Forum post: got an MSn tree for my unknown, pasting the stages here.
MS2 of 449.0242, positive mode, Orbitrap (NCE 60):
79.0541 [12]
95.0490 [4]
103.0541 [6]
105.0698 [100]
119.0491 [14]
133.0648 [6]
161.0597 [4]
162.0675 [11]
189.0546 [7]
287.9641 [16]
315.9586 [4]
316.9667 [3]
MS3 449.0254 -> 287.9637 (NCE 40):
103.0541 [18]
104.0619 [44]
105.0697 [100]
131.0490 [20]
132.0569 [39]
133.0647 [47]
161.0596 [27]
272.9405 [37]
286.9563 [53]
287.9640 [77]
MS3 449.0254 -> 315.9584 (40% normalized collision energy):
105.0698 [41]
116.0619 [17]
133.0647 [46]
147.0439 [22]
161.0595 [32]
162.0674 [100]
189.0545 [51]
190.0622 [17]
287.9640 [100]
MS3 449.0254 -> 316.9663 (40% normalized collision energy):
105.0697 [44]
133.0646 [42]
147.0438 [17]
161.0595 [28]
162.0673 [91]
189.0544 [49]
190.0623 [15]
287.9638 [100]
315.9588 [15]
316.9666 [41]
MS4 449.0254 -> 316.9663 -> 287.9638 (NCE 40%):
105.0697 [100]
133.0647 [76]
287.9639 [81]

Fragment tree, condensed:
C20H18IO4+ -(C10H9O2)-> C10H9IO2+
C20H18IO4+ -(C9H9O)-> C11H9IO3+
C20H18IO4+ -(C9H8O)-> C11H10IO3+ -(CHO)-> C10H9IO2+
1. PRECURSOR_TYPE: [M+H]+
2. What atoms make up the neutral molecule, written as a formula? C20H17IO4
3. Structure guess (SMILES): c1(=O)oc2c(I)c(OCC(=O)c3ccc(C)cc3)ccc2c(C)c1C
